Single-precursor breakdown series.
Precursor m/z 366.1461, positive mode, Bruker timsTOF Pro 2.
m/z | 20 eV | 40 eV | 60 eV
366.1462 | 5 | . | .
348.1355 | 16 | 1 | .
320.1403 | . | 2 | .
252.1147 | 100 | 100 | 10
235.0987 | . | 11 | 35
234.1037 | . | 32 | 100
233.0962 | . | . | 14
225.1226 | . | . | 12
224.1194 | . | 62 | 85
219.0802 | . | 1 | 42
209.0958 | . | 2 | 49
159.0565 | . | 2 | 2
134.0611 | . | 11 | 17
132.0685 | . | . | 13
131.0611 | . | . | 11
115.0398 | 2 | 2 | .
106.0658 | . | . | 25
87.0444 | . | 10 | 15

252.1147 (C15H14N3O+) is most intense at low collision energy but is overtaken by 234.1037 (C15H12N3+) at high collision energy.
Adduct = [M+H]+
Fragments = 348.1355 C20H18N3O3+, 252.1147 C15H14N3O+, 234.1037 C15H12N3+, 224.1194 C14H14N3+, 134.0611 C8H8NO+, 131.0611 C8H7N2+, 106.0658 C7H8N+, 87.0444 C4H7O2+
Formula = C20H19N3O4
Smiles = Cc1ccc(-c2nc3ccccc3nc2O)c(NC(=O)CCCC(=O)O)c1
